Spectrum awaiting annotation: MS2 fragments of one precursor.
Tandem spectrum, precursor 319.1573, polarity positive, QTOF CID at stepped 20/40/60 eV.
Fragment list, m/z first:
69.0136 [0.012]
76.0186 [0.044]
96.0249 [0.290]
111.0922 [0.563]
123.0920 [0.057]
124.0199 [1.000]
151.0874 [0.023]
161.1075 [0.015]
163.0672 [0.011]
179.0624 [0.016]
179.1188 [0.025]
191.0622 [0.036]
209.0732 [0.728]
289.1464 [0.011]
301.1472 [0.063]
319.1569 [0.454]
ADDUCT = [M+H]+
PRECURSOR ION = C16H20FN4O2+
FORMULA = C16H19FN4O2
SMILES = Cc1nn(C)c(C)c1C1OCCC1NC(=O)c1ccncc1F
